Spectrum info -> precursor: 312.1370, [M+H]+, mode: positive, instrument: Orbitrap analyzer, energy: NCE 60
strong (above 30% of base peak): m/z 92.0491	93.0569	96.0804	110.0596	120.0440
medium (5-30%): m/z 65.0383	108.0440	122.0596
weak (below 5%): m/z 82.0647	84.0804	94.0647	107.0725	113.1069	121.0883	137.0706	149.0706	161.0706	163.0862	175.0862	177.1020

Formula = C14H21N3O3S
Smiles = c1(C(=O)NCC2CCN(S(C)(=O)=O)CC2)cccnc1C
